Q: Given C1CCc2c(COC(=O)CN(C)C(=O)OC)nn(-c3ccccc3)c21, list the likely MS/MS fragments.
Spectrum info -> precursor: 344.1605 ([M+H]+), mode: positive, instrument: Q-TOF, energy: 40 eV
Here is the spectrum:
+++ (>30%): 197.1082 | ++ (5-30%): 156.0818,157.0885 | + (<5%): 104.0498,117.0577,130.0664,169.0769,170.0973
Ion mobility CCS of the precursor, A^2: 176.7
